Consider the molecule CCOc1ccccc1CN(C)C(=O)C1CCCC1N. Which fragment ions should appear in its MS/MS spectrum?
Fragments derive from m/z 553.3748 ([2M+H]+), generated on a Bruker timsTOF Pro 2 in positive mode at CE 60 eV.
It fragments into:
77.0407   16
91.0547   12 (C7H7+)
135.0812   100 (C9H11O+)
136.0769   8 (C8H10NO+)
Collision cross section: 231.3
